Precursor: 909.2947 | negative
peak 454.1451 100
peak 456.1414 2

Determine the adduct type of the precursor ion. [2M-H]-. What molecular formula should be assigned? C23H25N3O5S. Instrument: Bruker timsTOF Pro 2. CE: 20 eV. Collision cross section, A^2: 278.4.
